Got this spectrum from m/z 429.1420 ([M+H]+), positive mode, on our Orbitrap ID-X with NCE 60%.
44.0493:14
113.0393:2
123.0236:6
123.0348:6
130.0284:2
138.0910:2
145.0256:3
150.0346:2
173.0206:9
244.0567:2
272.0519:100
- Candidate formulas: C23H19F3N2O3 (-0.1 ppm), C13H17F5N8O3 (+0.8 ppm), C22H30Cl2O2S (+0.9 ppm), C17H29FO7S2 (+2.0 ppm); 115 CHNOPSFCl formulas within 5 ppm
- Assigned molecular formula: C23H19F3N2O3
- Formula, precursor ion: C23H20F3N2O3+
- Label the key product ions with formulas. 272.0519 C15H8F2NO2+, 173.0206 C8H4F3O+, 44.0493 C2H6N+
- Proposed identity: N-(2-phenoxyethyl)-2-{[2-(trifluoromethyl)benzoyl]amino}benzamide
- SMILES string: O=C(NCCOc1ccccc1)c1ccccc1NC(=O)c1ccccc1C(F)(F)F
